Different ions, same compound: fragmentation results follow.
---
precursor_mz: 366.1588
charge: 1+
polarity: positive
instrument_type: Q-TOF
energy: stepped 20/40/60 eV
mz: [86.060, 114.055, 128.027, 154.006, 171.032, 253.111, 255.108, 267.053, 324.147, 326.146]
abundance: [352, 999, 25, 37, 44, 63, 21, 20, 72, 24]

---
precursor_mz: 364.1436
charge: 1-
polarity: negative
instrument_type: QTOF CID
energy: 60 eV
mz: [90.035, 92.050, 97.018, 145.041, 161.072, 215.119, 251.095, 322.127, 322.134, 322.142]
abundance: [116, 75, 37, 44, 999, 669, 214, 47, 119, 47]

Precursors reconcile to 365.1515 from 366.1588 as [M+H]+; 365.1509 from 364.1436 as [M-H]-.
What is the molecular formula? C18H24ClN3O3. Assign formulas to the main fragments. from the [M+H]+ precursor, 324.147 C16H23ClN3O2+, 253.111 C13H18ClN2O+, 171.032 C7H8ClN2O+, 114.055 C5H8NO2+, 86.060 C4H8NO+. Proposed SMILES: CC(=O)N(C)CC(=O)Nc1ccc(Cl)c(C(=O)NC2CCCCC2)c1.
